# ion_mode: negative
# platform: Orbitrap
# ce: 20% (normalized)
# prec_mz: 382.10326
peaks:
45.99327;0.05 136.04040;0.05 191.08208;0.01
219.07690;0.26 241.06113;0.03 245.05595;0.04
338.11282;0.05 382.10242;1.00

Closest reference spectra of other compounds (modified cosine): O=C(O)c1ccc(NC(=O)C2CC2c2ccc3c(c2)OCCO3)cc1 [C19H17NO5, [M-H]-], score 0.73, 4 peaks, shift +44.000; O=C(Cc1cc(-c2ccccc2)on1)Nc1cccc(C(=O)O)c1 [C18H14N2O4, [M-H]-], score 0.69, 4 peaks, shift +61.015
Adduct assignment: [M-H]-
Formula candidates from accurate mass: C14H26ClN3O3S2 (+0.3 ppm), C16H21ClF3NO4 (-1.5 ppm), C11H18F5N3O6 (-2.7 ppm), C19H17N3O6 (-3.1 ppm), C15H27ClNO4PS (+4.8 ppm); 69 CHNOPSFCl formulas within 5 ppm
Formula: C19H17N3O6
Propose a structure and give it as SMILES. O=C(O)c1ccccc1NC(=O)C1CCCN1C(=O)c1ccc([N+](=O)[O-])cc1
